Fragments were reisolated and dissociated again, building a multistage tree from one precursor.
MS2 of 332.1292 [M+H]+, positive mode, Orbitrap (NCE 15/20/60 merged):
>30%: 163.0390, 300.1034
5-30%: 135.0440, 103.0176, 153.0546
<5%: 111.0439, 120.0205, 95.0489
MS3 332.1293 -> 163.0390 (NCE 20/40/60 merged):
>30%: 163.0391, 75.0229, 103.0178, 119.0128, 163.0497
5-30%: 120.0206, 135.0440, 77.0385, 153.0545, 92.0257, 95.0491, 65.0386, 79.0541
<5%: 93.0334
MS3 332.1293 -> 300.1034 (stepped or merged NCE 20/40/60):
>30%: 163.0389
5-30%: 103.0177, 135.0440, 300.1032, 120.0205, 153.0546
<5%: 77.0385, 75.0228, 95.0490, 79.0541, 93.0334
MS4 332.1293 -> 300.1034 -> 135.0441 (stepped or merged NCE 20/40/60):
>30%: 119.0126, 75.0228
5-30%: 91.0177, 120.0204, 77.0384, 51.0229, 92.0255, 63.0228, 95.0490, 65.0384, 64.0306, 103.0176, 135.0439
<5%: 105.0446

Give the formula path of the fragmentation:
C18H19FNO4+ -(C9H12FNO)-> C9H7O3+
C18H19FNO4+ -(CH4O)-> C17H15FNO3+ -(C9H8FNO)-> C8H7O2+
Formula: C18H18FNO4
Smiles: c1ccc(F)cc1C(CNC(=O)c1ccc(C(=O)OC)cc1)OC
